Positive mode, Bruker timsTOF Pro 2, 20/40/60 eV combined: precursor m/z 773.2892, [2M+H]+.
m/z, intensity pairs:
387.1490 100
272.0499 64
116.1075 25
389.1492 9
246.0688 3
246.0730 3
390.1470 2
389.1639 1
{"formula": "C19H22N4O3S", "precursor_ion": "C38H45N8O6S2+", "smiles": "CCC1(CNC(=O)Nc2nc(-c3ccc4c(c3)CCC(=O)N4)cs2)COC1"}
